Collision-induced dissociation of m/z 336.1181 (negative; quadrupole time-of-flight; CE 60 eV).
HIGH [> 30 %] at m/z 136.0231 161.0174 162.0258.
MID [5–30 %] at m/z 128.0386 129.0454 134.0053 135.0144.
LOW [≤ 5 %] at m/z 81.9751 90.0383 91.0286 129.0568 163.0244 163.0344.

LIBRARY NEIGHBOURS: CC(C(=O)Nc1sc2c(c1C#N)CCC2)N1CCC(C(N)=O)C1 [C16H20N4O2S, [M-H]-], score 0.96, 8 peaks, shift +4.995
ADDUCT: [M-H]-
CANDIDATE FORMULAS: C13H18F3N3O4 (+1.3 ppm), C19H19N3OS (+1.5 ppm), C10H19F4N3O5 (-2.1 ppm); 58 CHNOPSFCl formulas within 10 ppm
FORMULA: C19H19N3OS
GROUPS: amide, aniline nitrogen, nitrile, benzene ring, thiophene
SMILES: CC1Cc2ccccc2N1CC(=O)Nc1sc2c(c1C#N)CCC2
